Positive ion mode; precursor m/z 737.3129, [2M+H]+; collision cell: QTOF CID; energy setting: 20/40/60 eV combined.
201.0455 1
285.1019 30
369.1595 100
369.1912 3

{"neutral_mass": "368.1518", "formula": "C16H24N4O4S", "precursor_ion": "C32H49N8O8S2+", "fragments": "285.1019 C11H17N4O3S+", "groups": "lactam; thioether", "smiles": "O=C1C(Sc2n[nH]c(=O)n2CC2CCCO2)CCN1C1CCOCC1"}
